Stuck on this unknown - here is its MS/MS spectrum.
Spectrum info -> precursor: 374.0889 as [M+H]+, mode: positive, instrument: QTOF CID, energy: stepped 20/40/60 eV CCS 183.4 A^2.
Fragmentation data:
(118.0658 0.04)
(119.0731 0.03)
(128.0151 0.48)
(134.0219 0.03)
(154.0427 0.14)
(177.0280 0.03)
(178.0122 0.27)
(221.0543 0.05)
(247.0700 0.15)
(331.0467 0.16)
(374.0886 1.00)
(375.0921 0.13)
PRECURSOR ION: C16H16ClF3N3O2+
FRAGMENTS: 331.0467 C14H11ClF3N2O2+, 178.0122 C6H3F3NO2+, 134.0219 C5H3F3N+, 119.0731 C8H9N+
FORMULA: C16H15ClF3N3O2
RDBE: 9
GROUPS: amide; aniline nitrogen; benzene ring; piperazine; trifluoromethyl; aryl chloride
SMILES: C(=O)(c1c(C)noc1C(F)(F)F)N1CCN(c2cccc(Cl)c2)CC1
